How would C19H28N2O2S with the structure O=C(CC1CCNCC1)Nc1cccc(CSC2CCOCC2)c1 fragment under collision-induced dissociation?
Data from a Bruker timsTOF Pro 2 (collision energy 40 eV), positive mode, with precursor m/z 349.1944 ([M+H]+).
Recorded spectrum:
big peaks [over 30%]: m/z 82.0655 126.0917
mid-size peaks [5 to 30%]: m/z 83.0497 106.0652 108.0810
small peaks [up to 5%]: m/z 80.0498
